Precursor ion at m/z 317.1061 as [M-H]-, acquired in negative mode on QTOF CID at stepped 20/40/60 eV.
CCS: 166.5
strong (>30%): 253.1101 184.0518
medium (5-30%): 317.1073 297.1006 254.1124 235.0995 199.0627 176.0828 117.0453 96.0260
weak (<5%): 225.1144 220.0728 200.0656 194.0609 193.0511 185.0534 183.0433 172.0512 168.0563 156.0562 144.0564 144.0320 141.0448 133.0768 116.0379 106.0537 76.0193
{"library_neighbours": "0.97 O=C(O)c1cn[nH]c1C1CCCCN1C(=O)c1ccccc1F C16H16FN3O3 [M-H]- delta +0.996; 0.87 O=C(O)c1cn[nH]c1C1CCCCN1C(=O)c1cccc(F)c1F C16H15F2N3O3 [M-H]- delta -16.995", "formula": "C15H15FN4O3", "smiles": "O=C(O)c1cn[nH]c1C1CCCCN1C(=O)c1ccncc1F"}
